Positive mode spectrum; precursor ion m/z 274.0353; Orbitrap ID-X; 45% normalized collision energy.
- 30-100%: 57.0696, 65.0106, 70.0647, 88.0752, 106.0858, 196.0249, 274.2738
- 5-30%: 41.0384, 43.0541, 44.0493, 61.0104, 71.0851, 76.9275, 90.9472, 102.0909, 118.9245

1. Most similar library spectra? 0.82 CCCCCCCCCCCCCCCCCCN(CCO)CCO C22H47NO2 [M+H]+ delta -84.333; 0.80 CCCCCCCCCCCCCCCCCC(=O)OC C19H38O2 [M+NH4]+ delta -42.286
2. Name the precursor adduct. [M+Na]+
3. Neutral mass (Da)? 251.0462
4. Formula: C11H10ClN3O2
5. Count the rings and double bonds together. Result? 8
